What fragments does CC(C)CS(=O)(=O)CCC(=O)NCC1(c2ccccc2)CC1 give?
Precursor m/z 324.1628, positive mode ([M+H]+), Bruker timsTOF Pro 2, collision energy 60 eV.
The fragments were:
STRONG [> 30 %]: [91.0545 [C7H7+]]
MEDIUM [5–30 %]: [77.0386 [C6H5+] / 87.0265 [C4H7S+] / 103.0545 [C8H7+] / 115.0550 [C9H7+] / 116.0627 [C9H8+] / 119.0733 [C8H9N+] / 129.0703 [C10H9+] / 131.0864 [C10H11+] / 148.1132 [C10H14N+]]
WEAK [≤ 5 %]: [79.0540 [C6H7+] / 85.0105 [C4H5S+] / 106.0657 [C7H8N+] / 118.0653 [C8H8N+] / 128.0625 [C10H8+]]
